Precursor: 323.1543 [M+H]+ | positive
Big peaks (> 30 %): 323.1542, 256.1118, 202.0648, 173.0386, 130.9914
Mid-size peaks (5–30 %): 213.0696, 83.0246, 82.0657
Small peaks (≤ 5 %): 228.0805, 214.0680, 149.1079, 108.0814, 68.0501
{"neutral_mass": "322.1463", "formula": "C15H22N4O2S", "precursor_ion": "C15H23N4O2S+", "fragments": "256.1118 C11H18N3O2S+; 213.0696 C9H13N2O2S+; 202.0648 C7H12N3O2S+; 130.9914 C3H3N2O2S+; 108.0814 C7H10N+; 82.0657 C5H8N+", "groups": "sulfonamide; piperidine; pyrazole", "smiles": "S(=O)(=O)(c1cnn(C(C)C)c1)N1CCC(n2cccc2)CC1", "instrument": "Bruker timsTOF Pro 2", "collision_energy": "20/40/60 eV combined", "ccs": "179.5"}
